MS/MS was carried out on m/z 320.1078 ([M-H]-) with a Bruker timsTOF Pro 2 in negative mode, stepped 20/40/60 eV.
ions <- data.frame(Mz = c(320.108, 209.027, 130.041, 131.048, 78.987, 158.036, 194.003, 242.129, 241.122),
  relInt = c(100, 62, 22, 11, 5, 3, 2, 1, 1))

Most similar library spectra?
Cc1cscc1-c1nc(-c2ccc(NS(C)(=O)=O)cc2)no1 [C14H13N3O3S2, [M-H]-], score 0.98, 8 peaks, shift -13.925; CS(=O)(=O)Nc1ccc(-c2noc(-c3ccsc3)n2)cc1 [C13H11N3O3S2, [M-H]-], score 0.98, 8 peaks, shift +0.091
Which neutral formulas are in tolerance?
C15H19N3O3S (+1.1 ppm), C16H12FN7 (+3.9 ppm), C13H24NO4PS (-4.0 ppm), C8H22ClFN5O3P (+5.6 ppm), C11H15N9OS (+9.5 ppm); 51 CHNOPSFCl formulas within 10 ppm
Elemental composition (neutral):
C15H19N3O3S
Which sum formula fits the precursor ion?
C15H18N3O3S-
Major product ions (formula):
130.041 C7H4N3-; 78.987 CH3O2S-
Structure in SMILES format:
CS(=O)(=O)Nc1ccc(-c2noc(CC3CCCC3)n2)cc1
